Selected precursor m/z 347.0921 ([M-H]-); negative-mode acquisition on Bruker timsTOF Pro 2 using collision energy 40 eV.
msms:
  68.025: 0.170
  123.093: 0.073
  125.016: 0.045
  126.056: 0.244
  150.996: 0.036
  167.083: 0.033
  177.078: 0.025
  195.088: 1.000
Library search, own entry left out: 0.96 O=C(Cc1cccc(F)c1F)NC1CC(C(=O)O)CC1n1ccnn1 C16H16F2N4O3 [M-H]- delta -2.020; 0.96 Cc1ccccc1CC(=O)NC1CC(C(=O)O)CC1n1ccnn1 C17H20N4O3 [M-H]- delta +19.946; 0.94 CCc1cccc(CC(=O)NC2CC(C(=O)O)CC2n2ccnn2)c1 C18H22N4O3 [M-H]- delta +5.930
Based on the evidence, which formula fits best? C16H17ClN4O3
Fragment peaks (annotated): 195.088 C8H11N4O2-, 150.996 C8H4ClO-, 126.056 C6H8NO2-, 125.016 C7H6Cl-, 68.025 C2H2N3-
Lost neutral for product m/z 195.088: C8H5ClO
Propose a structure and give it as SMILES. O=C(Cc1ccc(Cl)cc1)NC1CC(C(=O)O)CC1n1ccnn1
Record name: (3R,4S)-3-[2-(4-chlorophenyl)acetamido]-4-(1H-1,2,3-triazol-1-yl)cyclopentane-1-carboxylic acid
